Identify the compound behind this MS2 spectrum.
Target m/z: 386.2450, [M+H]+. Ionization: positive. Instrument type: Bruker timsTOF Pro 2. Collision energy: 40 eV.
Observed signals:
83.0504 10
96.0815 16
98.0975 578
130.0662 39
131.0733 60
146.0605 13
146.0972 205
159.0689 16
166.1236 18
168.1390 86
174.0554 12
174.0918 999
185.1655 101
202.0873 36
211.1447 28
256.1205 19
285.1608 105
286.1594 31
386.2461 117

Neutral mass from [M+H]+: 386.2450 - 1.0073 = 385.2377 Da.
Tolerance 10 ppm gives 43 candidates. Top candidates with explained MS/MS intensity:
C15H31N9OS +1.3 ppm, 74%
C22H31N3O3 +3.1 ppm, 73%
C16H32N7O2P +5.7 ppm, 71%
C17H29F2N7O -6.3 ppm, 68%
C15H28FN9O2 +7.1 ppm, 71%
Equal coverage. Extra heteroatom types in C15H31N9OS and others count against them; C22H31N3O3 stands (+3.1 ppm, RDBE 9).
Breaking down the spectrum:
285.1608 C17H21N2O2+, loss of C5H11NO
185.1655 C10H21N2O+, loss of C12H11NO2
174.0918 C11H12NO+, loss of C11H20N2O2
146.0972 C10H12N+, loss of C12H20N2O3
98.0975 C6H12N+, loss of C16H20N2O3
Confirmed: CCOc1cccc2[nH]cc(CC(=O)NC3CCN(CC4CCOC4)CC3)c12 (C22H31N3O3).
